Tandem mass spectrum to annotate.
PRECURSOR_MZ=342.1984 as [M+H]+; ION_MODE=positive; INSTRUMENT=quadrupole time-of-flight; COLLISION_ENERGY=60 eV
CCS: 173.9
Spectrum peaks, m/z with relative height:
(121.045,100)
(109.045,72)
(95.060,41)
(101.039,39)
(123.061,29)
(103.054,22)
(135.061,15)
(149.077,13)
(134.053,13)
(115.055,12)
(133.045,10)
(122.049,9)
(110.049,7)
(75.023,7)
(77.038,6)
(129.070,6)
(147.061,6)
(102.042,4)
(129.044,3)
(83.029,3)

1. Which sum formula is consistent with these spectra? C20H24FN3O
2. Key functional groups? amide, benzene ring, pyrrolidine, pyrazole, aryl fluoride
3. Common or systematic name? 4-({1-[1-(3-fluorophenyl)cyclobutanecarbonyl]pyrrolidin-3-yl}methyl)-1-methyl-1H-pyrazole
4. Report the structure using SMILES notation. Cn1cc(CC2CCN(C(=O)C3(c4cccc(F)c4)CCC3)C2)cn1
